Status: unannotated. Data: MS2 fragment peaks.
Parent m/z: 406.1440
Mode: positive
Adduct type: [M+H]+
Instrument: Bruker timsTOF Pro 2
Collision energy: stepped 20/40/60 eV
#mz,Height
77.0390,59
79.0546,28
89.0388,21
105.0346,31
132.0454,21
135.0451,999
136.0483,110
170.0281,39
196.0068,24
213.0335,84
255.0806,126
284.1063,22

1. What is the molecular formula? C19H23N3O5S
2. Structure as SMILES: CC(C)NS(=O)(=O)c1cccc(CNC(=O)NCc2ccc3c(c2)OCO3)c1
